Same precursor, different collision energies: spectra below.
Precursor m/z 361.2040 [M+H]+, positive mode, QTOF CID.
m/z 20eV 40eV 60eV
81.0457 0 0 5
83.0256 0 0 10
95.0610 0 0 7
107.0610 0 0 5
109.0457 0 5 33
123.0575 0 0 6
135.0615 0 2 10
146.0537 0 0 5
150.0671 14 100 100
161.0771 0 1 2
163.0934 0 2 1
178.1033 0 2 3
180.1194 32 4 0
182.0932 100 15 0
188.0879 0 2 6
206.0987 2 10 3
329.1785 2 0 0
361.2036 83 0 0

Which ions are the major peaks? 206.0987 C12H13FNO+; 182.0932 C8H12N3O2+; 180.1194 C11H15FN+; 135.0615 C9H8F+; 109.0457 C7H6F+. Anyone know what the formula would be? C19H25FN4O2. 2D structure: COCCc1cc(NC(=O)N2CCCC2Cc2cccc(F)c2)n(C)n1.
